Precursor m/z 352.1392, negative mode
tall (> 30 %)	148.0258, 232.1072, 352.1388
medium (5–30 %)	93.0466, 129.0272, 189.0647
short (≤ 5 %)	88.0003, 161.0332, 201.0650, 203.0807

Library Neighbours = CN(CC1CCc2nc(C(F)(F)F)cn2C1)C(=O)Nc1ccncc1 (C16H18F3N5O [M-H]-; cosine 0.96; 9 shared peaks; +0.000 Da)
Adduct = [M-H]-
Neutral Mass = 353.1463
Formula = C16H18F3N5O
Precursor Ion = C16H17F3N5O-
Fragments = 232.1072 C10H13F3N3-, 189.0647 C8H8F3N2-, 129.0272 C5H3F2N2-
Groups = urea, pyridine, imidazole, trifluoromethyl
Name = 3-methyl-1-(pyridin-3-yl)-3-{[2-(trifluoromethyl)-5H,6H,7H,8H-imidazo[1,2-a]pyridin-6-yl]methyl}urea
Smiles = CN(CC1CCc2nc(C(F)(F)F)cn2C1)C(=O)Nc1cccnc1
Instrument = Bruker timsTOF Pro 2
Collision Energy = stepped 20/40/60 eV
Ccs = 184.9
